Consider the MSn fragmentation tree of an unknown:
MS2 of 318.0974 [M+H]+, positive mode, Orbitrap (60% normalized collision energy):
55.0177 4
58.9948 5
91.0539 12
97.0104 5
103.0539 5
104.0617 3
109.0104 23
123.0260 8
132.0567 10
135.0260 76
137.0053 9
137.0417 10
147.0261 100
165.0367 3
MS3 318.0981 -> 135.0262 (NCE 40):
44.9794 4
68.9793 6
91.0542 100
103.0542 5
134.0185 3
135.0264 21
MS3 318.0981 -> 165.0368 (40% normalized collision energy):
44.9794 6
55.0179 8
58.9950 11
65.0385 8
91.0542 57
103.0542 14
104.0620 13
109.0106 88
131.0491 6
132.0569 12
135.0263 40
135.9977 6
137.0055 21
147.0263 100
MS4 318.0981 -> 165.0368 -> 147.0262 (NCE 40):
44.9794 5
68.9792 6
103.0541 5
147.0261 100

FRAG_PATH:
C17H20NOS2+ -(C9H13NOS)-> C8H7S+
C17H20NOS2+ -(C8H11NS)-> C9H9OS+ -(H2O)-> C9H7S+
Question: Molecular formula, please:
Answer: C17H19NOS2
Question: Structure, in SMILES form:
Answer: CCSc1ccccc1C(=O)NCC1(c2ccsc2)CC1
Question: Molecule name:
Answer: 2-(ethylsulfanyl)-N-{[1-(thiophen-3-yl)cyclopropyl]methyl}benzamide
